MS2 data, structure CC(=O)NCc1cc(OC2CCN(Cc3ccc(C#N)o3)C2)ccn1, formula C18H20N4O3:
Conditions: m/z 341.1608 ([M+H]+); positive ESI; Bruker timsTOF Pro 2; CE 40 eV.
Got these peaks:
30-100%: m/z 106.030 [C6H4NO+]
5-30%: m/z 78.035 [C5H4N+] 108.045 [C6H6NO+] 125.072 [C6H9N2O+] 149.072 [C8H9N2O+] 167.083 [C8H11N2O2+] 175.088 [C10H11N2O+]
